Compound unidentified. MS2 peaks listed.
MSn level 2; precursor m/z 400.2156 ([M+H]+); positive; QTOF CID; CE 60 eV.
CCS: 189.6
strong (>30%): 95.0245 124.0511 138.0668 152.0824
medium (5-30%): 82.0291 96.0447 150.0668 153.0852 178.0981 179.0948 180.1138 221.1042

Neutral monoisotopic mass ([M+H]+): 400.2156 - 1.0073 = 399.2083 Da
Mass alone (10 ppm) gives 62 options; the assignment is C21H26FN5O2, error +3.2 ppm, RDBE 11.
Consistent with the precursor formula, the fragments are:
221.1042 C10H13N4O2+, loss of C11H14FN
138.0668 C6H8N3O+, loss of C15H19FN2O
124.0511 C5H6N3O+, loss of C16H21FN2O
96.0447 C5H6NO+, loss of C16H21FN4O
95.0245 C4H3N2O+, loss of C17H24FN3O
82.0291 C4H4NO+, loss of C17H23FN4O
Annotation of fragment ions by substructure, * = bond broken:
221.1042 *Oc1ccnc(N2CCCN(C(*)=O)CC2)n1
138.0668 *N(*)c1nccc(OCC)n1
95.0245 *Oc1ccnc(*)n1
82.0291 *C(=O)NC1CC1*
All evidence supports C21H26FN5O2 with the connectivity CCOc1ccnc(N2CCCN(C(=O)NC3CC3c3cccc(F)c3)CC2)n1.
